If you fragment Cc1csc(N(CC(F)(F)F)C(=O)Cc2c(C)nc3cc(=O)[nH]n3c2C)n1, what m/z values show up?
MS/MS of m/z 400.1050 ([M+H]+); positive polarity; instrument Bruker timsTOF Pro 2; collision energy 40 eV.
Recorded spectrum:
LARGE (>30%): 204.077. MEDIUM (5-30%): 176.082,197.036. SMALL (<5%): 187.051.
Collision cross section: 189.1
